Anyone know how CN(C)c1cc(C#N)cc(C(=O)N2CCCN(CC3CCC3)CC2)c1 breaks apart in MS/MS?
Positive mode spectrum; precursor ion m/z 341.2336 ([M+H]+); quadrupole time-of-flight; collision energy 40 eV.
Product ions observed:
(118.066, 4),(130.054, 4),(145.076, 59),(173.071, 100),(202.098, 5),(230.129, 22),(256.145, 2)
